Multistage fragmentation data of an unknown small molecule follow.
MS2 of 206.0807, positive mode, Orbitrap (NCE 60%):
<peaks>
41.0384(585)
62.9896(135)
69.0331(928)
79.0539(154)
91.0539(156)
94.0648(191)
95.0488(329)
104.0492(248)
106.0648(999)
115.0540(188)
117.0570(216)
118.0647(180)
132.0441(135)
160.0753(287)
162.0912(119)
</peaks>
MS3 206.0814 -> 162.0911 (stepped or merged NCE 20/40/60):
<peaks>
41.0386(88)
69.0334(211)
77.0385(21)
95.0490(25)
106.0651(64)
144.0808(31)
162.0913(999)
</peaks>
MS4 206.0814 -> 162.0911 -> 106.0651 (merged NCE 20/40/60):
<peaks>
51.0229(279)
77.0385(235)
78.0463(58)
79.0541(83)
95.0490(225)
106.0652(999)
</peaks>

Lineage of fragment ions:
C11H12NO3+ -(CO2)-> C10H12NO+ -(C3H4O)-> C7H8N+
Adduct	[M+H]+
Formula	C11H11NO3
Name	4-(2-Oxo-pyrrolidin-1-yl)-benzoic acid
Smiles	O=C(O)c1ccc(N2CCCC2=O)cc1
